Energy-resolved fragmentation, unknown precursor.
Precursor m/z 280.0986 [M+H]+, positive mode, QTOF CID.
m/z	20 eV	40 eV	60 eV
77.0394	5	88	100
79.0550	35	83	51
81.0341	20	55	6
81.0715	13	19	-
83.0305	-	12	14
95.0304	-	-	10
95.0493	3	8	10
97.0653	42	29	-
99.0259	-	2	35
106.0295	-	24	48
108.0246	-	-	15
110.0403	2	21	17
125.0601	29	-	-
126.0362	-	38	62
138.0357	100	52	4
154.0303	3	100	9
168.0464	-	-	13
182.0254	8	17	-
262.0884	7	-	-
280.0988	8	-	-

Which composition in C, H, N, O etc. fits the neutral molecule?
C14H14FNO4
Structure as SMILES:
O=C(O)c1ccc(NC(=O)C2CC3CCC2O3)c(F)c1
Chemical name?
3-fluoro-4-{7-oxabicyclo[2.2.1]heptane-2-amido}benzoic acid
